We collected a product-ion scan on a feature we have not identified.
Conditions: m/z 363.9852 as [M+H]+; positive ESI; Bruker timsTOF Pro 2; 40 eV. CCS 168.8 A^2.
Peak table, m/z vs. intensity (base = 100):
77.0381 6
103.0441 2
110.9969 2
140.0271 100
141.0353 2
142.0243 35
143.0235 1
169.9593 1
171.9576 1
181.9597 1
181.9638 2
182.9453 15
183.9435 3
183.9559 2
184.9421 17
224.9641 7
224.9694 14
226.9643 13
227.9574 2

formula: C15H11BrClN3O
groups: aniline nitrogen, benzene ring, aryl chloride, aryl bromide
smiles: Brc1ccccc1-c1nnc(CNc2ccccc2Cl)o1
